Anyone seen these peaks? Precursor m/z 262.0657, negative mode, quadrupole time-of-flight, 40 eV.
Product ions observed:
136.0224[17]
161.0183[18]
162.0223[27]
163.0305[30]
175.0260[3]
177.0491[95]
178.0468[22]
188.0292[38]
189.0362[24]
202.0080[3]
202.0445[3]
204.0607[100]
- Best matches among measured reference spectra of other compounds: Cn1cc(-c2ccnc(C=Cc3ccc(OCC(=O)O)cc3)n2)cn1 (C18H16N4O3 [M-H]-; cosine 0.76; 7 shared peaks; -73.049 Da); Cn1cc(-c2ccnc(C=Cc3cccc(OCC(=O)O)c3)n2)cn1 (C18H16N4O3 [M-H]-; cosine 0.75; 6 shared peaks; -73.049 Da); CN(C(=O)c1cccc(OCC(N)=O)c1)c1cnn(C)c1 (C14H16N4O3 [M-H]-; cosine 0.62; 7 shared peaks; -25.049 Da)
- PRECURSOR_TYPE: [M-H]-
- If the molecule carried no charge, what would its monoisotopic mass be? 263.0728
- Candidate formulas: C12H13N3O2S (+0.5 ppm), C10H15FNO4P (+2.7 ppm), C17H10FNO (-6.3 ppm); 30 CHNOPSFCl formulas within 10 ppm
- Determine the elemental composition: C12H13N3O2S
- If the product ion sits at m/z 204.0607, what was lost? C2H2O2
- Can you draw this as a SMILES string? CCc1cc2c(NC3CCOC3=O)ncnc2s1
